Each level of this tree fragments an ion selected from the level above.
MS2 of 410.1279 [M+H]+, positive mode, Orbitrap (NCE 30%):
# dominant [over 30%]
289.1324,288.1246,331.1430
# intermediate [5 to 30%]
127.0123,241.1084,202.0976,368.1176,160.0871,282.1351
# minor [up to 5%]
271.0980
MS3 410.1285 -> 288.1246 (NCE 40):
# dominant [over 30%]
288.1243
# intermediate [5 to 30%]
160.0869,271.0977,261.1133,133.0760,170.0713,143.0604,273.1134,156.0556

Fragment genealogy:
C20H20N5O3S+ -(C3H6O3S)-> C17H14N5+
1. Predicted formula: C20H19N5O3S
2. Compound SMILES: CC(=O)N1N=C(c2ccccc2NS(C)(=O)=O)CC1c1cccc2nccnc12
